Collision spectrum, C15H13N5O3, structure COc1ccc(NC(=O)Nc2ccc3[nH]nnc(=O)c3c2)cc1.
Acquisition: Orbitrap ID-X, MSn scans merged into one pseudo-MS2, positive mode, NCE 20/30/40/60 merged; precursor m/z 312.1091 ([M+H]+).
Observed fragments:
up to 5%: [79.0285]
5 to 30%: [51.0229; 53.0386; 63.0229 [C5H3+]; 78.0337 [C5H4N+]; 79.0416 [C5H5N+]; 90.0337 [C6H4N+]; 105.0446 [C6H5N2+]; 106.0286 [C6H4NO+]; 106.0524 [C6H6N2+]; 107.0603 [C6H7N2+]; 124.0756 [C7H10NO+]; 133.0396 [C7H5N2O+]; 134.0474 [C7H6N2O+]; 135.0552 [C7H7N2O+]; 161.0346; 189.0407 [C8H5N4O2+]; 312.1096 [C15H14N5O3+]]
over 30%: [80.0493 [C5H6N+]; 163.0615 [C7H7N4O+]]
